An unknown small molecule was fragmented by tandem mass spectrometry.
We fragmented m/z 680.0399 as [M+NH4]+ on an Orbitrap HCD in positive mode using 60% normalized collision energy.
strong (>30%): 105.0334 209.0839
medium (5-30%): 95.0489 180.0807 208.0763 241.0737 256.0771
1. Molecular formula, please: C25H14BrF11N2O2
2. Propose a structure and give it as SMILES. CN(C(=O)c1ccccc1)c1cccc(C(=O)Nc2c(Br)cc(C(F)(C(F)(F)F)C(F)(F)F)cc2C(F)(F)F)c1F
3. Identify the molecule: broflanilide
